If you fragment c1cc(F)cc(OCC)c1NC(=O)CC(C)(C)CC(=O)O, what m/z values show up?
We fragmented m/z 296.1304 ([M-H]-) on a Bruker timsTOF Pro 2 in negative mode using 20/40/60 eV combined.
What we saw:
No.|mz|Intensity (%)|assignment
1|97.066|6|C6H9O-
2|125.028|34|C6H4FNO-
3|126.036|90|C6H5FNO-
4|141.055|5|C7H9O3-
5|152.015|22|C7H3FNO2-
6|154.067|2|C8H9FNO-
7|206.099|5|C12H13FNO-
8|223.101|2|C12H14FNO2-
9|224.109|34|C12H15FNO2-
10|250.088|12|C13H13FNO3-
11|252.140|14|C14H19FNO2-
12|268.099|4|C13H15FNO4-
13|278.119|6|C15H17FNO3-
14|296.130|100|C15H19FNO4-
CCS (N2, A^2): 167.4
